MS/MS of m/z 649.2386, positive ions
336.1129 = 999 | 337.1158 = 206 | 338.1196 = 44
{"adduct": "[2M+Na]+", "formula": "C14H17F2N3O3", "instrument": "Bruker timsTOF Pro 2", "collision_energy": "stepped 20/40/60 eV", "ccs": "239.9"}
